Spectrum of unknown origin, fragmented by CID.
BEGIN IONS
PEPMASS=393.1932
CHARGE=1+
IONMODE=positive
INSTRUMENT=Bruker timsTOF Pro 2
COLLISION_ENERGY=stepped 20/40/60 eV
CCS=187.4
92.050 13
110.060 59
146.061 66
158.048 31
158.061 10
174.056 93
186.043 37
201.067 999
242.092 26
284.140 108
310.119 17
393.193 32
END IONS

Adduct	[M+H]+
Neutral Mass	392.1848
Precursor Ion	C22H25N4O3+
Fragments	284.140 C16H18N3O2+; 201.067 C11H9N2O2+; 174.056 C10H8NO2+
Formula	C22H24N4O3
Rdbe	13
Groups	amide, methoxy, benzene ring, pyridine, piperidine, pyrazole
Smiles	COc1ccc(-c2n[nH]cc2C(=O)N2CCC(Oc3ccc(C)cn3)CC2)cc1
